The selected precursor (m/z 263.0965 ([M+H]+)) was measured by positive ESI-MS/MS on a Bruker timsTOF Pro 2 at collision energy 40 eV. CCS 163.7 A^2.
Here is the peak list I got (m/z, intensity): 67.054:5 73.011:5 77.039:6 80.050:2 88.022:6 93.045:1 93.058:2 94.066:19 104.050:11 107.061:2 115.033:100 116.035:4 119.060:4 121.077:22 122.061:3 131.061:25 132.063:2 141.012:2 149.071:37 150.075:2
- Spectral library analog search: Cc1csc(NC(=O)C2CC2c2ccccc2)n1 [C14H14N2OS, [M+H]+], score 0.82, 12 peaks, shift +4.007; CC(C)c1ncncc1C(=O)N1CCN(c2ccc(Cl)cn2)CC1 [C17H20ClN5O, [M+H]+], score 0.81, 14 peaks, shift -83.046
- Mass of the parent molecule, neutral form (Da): 262.0888
- Possible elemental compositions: C12H14N4OS (+1.5 ppm), C9H15FN4O2S (-2.9 ppm), C11H16ClFN2O2 (+3.0 ppm), C14H15ClN2O (+7.4 ppm); 24 CHNOPSFCl formulas within 10 ppm
- what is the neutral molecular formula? C12H14N4OS
- Fragment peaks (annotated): 149.071 C8H9N2O+, 131.061 C8H7N2+, 121.077 C7H9N2+, 119.060 C7H7N2+, 115.033 C4H7N2S+, 104.050 C7H6N+
- How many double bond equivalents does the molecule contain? 8
- Anyone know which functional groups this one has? amide, thiazole, pyrimidine
- What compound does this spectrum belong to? N-(4-methyl-1,3-thiazol-2-yl)-4-(propan-2-yl)pyrimidine-5-carboxamide
- Structure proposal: Cc1csc(NC(=O)c2cncnc2C(C)C)n1
